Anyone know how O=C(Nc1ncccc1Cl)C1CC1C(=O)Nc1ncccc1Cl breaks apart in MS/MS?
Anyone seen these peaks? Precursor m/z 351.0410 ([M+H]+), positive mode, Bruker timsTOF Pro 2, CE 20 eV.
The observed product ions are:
strong (>30%): 169.0172 181.0167 183.0325 223.0278
medium (5-30%): 129.0229 195.0323
weak (<5%): 351.0413
